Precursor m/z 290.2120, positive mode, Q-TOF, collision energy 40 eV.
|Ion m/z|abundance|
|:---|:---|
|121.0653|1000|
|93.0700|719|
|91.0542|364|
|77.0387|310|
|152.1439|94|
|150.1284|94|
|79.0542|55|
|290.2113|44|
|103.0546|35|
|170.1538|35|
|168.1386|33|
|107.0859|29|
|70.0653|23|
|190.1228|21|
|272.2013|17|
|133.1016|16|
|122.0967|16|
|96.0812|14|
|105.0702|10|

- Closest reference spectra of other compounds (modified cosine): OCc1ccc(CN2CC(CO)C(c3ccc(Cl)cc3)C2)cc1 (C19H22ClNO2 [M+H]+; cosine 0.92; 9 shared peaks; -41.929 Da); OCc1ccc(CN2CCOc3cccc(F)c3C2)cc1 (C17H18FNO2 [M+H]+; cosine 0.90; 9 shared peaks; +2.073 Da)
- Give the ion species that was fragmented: [M+H]+
- Determine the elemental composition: C18H27NO2
- The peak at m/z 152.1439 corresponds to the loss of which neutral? C8H10O2
- Motif-indicating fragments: 91.0542 = benzyl/tropylium; 77.0387 = phenyl; 70.0653 = pyrrolinium (proline/pyrrolidine immonium)
- Which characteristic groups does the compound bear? alcohol, tertiary amine, benzene ring, pyrrolidine
- Proposed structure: C1CCCC(C2CCCN2Cc2ccc(CO)cc2)C1O
